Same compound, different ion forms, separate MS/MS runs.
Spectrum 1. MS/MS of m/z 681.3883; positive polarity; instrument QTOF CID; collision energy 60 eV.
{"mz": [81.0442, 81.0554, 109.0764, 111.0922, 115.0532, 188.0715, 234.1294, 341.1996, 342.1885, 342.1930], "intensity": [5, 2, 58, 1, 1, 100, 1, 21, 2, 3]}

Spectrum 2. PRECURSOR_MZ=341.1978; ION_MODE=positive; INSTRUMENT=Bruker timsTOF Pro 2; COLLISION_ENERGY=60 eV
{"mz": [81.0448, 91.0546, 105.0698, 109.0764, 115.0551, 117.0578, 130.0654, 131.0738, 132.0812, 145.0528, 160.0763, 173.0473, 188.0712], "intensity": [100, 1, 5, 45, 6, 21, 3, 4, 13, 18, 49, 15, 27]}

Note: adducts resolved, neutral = 340.1905 from 681.3883 as [2M+H]+, 340.1905 from 341.1978 as [M+H]+.
FORMULA	C19H24N4O2
FRAGMENTS	from the [M+H]+ precursor, 188.0712 C11H10NO2+, 160.0763 C10H10NO+, 117.0578 C8H7N+, 109.0764 C6H9N2+, 81.0448 C4H5N2+
SMILES	CCN(Cc1cnn(CC)c1)C(=O)c1ccc2c(c1)C(C)(C)C(=O)N2
NAME	N-ethyl-N-[(1-ethyl-1H-pyrazol-4-yl)methyl]-3,3-dimethyl-2-oxo-2,3-dihydro-1H-indole-5-carboxamide
